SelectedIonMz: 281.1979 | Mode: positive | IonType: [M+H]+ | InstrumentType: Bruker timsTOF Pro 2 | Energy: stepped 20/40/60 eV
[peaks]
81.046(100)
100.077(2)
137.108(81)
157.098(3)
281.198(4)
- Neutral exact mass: 280.1899
- Which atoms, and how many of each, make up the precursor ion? C14H25N4O2+
- Assigned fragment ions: 157.098 C7H13N2O2+, 137.108 C8H13N2+, 81.046 C4H5N2+
- Note: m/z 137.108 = C8H13N2+
- Seeing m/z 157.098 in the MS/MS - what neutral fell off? C7H12N2
- Candidate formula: C14H24N4O2
- RDB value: 5
- Groups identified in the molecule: amide; methoxy; tertiary amine; pyrrolidine; pyrazole
- Connectivity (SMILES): COC1CC(C(N)=O)N(Cc2cnn(C(C)(C)C)c2)C1
